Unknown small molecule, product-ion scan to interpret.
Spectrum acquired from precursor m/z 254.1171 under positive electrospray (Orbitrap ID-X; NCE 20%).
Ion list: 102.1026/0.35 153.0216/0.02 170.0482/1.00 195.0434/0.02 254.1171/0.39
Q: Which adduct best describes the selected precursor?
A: [M+H]+
Q: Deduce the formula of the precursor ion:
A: C11H17ClN5+
Q: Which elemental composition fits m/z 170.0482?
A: C7H9ClN3+
Q: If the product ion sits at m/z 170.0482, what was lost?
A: C4H8N2
Q: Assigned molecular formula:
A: C11H16ClN5
Q: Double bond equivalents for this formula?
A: 6
Q: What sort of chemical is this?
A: Organonitrogen compounds / Guanidines
Q: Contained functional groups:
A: aniline nitrogen; guanidine; benzene ring; aryl chloride
Q: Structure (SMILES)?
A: CC(C)N=C(N)N=C(N)Nc1ccc(Cl)cc1
Q: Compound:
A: chlorguanide
